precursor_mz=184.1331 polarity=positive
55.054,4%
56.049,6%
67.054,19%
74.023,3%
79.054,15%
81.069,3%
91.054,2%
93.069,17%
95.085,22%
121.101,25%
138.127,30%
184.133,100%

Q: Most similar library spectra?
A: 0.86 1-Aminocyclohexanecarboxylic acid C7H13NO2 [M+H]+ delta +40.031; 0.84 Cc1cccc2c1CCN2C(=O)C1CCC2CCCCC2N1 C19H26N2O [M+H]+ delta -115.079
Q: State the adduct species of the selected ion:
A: [M+H]+
Q: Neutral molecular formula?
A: C10H17NO2
Q: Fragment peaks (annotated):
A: 138.127 C9H16N+, 121.101 C9H13+, 95.085 C7H11+
Q: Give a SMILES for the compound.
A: O=C(O)C1CCC2CCCCC2N1
Q: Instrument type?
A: Orbitrap ID-X
Q: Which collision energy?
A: NCE 20/45/60 merged
